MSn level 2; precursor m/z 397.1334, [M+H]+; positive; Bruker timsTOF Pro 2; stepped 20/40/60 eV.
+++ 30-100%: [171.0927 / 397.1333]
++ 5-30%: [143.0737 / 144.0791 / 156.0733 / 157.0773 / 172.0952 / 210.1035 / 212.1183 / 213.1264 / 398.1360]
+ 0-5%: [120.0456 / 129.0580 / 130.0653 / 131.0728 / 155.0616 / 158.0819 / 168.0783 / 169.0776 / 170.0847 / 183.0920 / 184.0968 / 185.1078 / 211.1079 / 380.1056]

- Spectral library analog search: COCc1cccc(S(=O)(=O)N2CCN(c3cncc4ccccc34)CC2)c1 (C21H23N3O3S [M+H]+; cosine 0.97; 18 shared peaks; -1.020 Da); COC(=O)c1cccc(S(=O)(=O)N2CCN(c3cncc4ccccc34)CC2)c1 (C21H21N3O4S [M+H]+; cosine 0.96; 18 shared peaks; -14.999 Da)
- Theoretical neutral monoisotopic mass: 396.1256
- Anyone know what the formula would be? C20H20N4O3S
- Any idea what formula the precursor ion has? C20H21N4O3S+
- Resolved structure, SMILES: C(N)(=O)c1cccc(S(=O)(=O)N2CCN(c3cncc4ccccc34)CC2)c1
